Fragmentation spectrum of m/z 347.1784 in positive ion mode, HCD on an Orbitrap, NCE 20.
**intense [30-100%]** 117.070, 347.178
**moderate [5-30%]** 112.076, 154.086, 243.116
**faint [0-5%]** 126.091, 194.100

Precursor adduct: [M+H]+
Formulas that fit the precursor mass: C16H30ClF3S (+0.7 ppm), C19H26N2O2S (-1.1 ppm), C13H25F3N2O5 (-1.3 ppm), C14H27ClN6S (+1.4 ppm); 27 CHNOPSFCl formulas within 5 ppm
Q: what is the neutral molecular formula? C19H26N2O2S
Please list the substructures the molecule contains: amide; thioether; benzene ring; piperidine
Structure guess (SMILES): c1ccccc1C1CCN(C(=O)C2CCN(C(C)=O)CC2)CCS1
